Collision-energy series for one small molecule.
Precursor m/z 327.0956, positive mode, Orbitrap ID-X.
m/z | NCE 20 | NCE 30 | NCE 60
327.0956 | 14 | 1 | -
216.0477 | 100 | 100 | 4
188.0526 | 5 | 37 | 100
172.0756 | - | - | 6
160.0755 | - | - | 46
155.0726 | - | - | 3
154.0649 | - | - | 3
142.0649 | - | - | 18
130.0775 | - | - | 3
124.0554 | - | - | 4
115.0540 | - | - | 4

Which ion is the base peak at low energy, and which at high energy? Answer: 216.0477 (C12H10NOS+) and 188.0526 (C11H10NS+), respectively.
ADDUCT: [M+H]+
FRAGMENTS: 216.0477 C12H10NOS+, 188.0526 C11H10NS+, 142.0649 C10H8N+
FORMULA: C18H15FN2OS
SMILES: Cc1cc(SCC(=O)Nc2ccccc2F)nc2ccccc12
